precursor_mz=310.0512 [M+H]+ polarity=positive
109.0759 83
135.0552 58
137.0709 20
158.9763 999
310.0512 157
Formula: C14H13Cl2N3O
Smiles: Cc1ncnc(C(=O)NCc2ccc(Cl)cc2Cl)c1C
Instrument: Orbitrap ID-X
Collision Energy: 30% (normalized)
